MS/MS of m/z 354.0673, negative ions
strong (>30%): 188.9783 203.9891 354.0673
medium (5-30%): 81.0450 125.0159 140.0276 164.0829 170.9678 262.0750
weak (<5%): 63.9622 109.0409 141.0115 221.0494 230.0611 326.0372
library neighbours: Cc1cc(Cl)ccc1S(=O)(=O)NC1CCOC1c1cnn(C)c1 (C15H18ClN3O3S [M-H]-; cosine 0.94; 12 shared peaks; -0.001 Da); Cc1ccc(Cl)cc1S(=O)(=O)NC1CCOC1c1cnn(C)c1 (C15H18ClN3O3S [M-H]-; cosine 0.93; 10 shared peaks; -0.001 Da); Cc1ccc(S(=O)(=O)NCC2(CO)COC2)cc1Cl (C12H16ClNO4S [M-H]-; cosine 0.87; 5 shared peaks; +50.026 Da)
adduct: [M-H]-
neutral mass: 355.0757
formula: C15H18ClN3O3S
fragments: 203.9891 C7H7ClNO2S-, 188.9783 C7H6ClO2S-, 125.0159 C7H6Cl-
rdbe: 8
smiles: Cc1c(Cl)cccc1S(=O)(=O)NC1CCOC1c1cnn(C)c1
instrument: Bruker timsTOF Pro 2
collision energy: 40 eV
ccs: 176.3
